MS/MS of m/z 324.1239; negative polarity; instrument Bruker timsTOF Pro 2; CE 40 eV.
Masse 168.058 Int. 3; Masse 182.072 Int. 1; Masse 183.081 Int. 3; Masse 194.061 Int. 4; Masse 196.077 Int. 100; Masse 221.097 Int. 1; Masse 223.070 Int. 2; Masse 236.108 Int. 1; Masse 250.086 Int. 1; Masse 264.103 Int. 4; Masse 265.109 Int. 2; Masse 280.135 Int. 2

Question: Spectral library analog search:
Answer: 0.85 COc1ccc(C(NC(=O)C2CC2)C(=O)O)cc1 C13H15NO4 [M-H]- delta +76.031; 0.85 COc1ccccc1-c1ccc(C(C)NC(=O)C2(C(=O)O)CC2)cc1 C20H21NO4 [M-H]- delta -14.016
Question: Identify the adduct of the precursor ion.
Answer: [M-H]-
Question: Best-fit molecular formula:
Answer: C19H19NO4
Question: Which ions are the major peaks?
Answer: 264.103 C17H14NO2-; 196.077 C13H10NO-; 194.061 C13H8NO-
Question: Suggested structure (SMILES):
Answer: COc1ccc(-c2ccc(CNC(=O)C3(C(=O)O)CC3)cc2)cc1
